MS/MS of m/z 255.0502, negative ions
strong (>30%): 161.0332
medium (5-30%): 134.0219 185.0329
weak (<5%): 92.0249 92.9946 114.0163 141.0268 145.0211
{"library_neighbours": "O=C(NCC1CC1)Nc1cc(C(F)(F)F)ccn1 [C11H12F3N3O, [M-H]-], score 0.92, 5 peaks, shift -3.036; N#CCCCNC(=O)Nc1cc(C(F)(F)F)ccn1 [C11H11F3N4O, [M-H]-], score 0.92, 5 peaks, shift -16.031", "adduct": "[M-H]-", "formula": "C10H7F3N4O", "smiles": "O=C(Nc1cc(C(F)(F)F)ccn1)c1cc[nH]n1", "name": "N-[4-(trifluoromethyl)pyridin-2-yl]-1H-pyrazole-3-carboxamide", "instrument": "Bruker timsTOF Pro 2", "collision_energy": "40 eV", "ccs": "147.9"}
